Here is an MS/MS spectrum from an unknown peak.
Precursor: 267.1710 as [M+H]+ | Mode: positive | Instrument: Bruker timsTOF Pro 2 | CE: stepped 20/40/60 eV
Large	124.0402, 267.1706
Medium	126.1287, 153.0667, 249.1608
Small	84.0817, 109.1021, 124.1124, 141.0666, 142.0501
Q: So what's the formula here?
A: C14H22N2O3
Q: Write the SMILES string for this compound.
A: CCCC1(CO)CCN(C(=O)c2ncoc2CC)C1
